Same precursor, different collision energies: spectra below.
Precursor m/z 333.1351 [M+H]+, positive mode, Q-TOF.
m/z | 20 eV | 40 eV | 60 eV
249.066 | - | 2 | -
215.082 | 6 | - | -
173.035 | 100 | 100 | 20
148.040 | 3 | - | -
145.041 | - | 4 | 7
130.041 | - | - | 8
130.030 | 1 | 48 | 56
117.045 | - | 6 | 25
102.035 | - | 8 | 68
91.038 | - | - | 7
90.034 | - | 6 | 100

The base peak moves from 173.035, C9H5N2O2+, at the lowest energy to 90.034, C6H4N+, at the highest.
{"formula": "C19H16N4O2", "smiles": "o1nc(C(C)C)nc1-c1ccccc1C(=O)Nc1cccc(C#N)c1"}
